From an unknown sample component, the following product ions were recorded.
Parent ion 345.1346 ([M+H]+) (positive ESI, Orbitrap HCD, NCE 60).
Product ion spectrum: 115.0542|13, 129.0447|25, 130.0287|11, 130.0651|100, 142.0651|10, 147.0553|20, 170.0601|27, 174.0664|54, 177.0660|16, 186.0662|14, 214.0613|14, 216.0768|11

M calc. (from [M+H]+): 345.1346 - 1.0073 = 344.1273 Da
How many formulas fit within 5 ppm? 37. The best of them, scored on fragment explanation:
C20H16N4O2 0.0 ppm, 100%
C11H18FN8O2P -0.3 ppm, 100%
C10H14F2N10O2 +1.2 ppm, 100%
C17H17FN4O3 -3.3 ppm, 100%
C15H16F4N4O +3.8 ppm, 87%
Candidate C20H16N4O2 preferred (0.0 ppm, RDBE 15); candidates such as C10H14F2N10O2 achieve the same coverage only with more heteroatom kinds.
My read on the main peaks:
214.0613 C11H8N3O2+, loss of C9H9N
186.0662 C10H8N3O+, loss of C10H9NO
174.0664 C9H8N3O+, loss of C11H9NO
170.0601 C11H8NO+, loss of C9H9N3O
147.0553 C8H7N2O+, loss of C12H10N2O
130.0651 C9H8N+, loss of C11H9N3O2; indolylmethyl (quinolinium)
129.0447 C8H5N2+, loss of C12H12N2O2
Fragment-to-structure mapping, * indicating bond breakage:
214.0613 *C1C(=O)NCc2nc3ccccc3c(=O)n21
174.0664 *NCc1nc2ccccc2c(=O)n1*
170.0601 *C(=O)C(*)Cc1c[nH]c2ccccc12
147.0553 *c1nc2ccccc2c(=O)n1*
Ontology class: Organoheterocyclic compounds > Diazanaphthalenes > Benzodiazines
Answer: Glyantrypine; C20H16N4O2; O=C1NCc2nc3ccccc3c(=O)n2C1Cc1c[nH]c2ccccc12
